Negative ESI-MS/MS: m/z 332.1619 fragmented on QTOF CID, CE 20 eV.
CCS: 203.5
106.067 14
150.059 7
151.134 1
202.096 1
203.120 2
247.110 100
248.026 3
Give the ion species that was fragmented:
[M-H]-
Which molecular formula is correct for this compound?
C17H23N3O4
Which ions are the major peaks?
150.059 C8H8NO2-; 106.067 C7H8N-
Elucidated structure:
Cc1cc(NC(=O)C2CCCN2C(=O)NC(C)C)ccc1C(=O)O
